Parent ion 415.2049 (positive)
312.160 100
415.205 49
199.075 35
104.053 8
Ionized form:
[M+H]+
Formula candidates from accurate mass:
C23H30N2O3S (-0.2 ppm), C19H33ClF2O5 (-2.0 ppm), C18H25F3N6O2 (-3.6 ppm), C19H29F2N4O2P (-4.8 ppm); 55 CHNOPSFCl formulas within 5 ppm
Elemental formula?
C23H30N2O3S
What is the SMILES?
CCOc1ccc2ccccc2c1C(=O)NCC1(N2CCSCC2)CCOCC1
Instrument:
Orbitrap ID-X
Which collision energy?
NCE 20
